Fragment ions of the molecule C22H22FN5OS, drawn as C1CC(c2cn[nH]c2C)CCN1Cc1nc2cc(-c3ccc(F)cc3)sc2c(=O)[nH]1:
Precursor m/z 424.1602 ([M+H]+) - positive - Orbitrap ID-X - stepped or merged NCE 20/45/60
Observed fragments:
strong (>30%): 70.0649 [C4H8N+] 135.0916 [C8H11N2+] 178.1340 [C10H16N3+] 424.1601 [C22H23FN5OS+]
medium (5-30%): 44.0494 [C2H6N+] 107.0602 [C6H7N2+]
weak (<5%): 42.0337 [C2H4N+] 94.0649 [C6H8N+] 95.0601 [C5H7N2+]
